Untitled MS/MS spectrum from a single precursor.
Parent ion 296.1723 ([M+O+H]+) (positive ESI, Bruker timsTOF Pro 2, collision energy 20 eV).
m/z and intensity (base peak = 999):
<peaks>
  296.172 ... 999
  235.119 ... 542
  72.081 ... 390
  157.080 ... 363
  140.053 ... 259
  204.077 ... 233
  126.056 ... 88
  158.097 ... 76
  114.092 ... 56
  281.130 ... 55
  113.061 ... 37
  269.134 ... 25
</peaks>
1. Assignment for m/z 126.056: C6H8NO2+
2. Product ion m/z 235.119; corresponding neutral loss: C2H7NO
3. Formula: C13H21N5O2
4. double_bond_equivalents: 6
5. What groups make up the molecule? amide; tertiary amine; pyrazole
6. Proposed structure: c1cc(NC(=O)C2(C(=O)NC)CC2)nn1CCN(C)C
